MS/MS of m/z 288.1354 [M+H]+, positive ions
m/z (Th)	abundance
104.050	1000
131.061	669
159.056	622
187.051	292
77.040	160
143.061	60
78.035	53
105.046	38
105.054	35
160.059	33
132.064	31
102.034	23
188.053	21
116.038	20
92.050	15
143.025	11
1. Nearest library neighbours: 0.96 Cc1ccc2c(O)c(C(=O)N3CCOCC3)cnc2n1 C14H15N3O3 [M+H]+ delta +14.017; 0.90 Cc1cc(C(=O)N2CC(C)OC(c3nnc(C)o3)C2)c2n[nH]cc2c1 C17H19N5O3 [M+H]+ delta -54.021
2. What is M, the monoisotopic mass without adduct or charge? 287.1270
3. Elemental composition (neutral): C15H17N3O3
4. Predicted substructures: amide; methoxy; pyridine
5. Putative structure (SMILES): COC1(C)CN(C(=O)c2cnc3nc(C)ccc3c2O)C1
6. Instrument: Bruker timsTOF Pro 2
7. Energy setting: 60 eV
